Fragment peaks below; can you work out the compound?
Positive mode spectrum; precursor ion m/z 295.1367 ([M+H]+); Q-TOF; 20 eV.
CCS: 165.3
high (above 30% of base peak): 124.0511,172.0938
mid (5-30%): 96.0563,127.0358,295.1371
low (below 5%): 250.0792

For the [M+H]+ case the neutral comes to 295.1367 - 1.0073 = 294.1294 Da.
Note: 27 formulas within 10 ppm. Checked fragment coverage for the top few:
C14H16F2N4O +0.7 ppm, 100%
C9H14N10O2 -2.4 ppm, 100%
C11H17F3N4O2 -3.2 ppm, 98%
While C14H16F2N4O and C9H14N10O2 explain an equal share of the peaks, the assignment goes to C14H16F2N4O (+0.7 ppm, RDBE 8).
Fragments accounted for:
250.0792 C12H10F2N3O+, loss of dimethylamine or ethylamine (C2H7N)
172.0938 C9H12F2N+, loss of C5H5N3O
127.0358 C7H5F2+, loss of C7H12N4O
124.0511 C5H6N3O+, loss of C9H11F2N
Result: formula C14H16F2N4O, SMILES C(c1c(F)cccc1F)N(CC)C(=O)CCc1nnc[nH]1
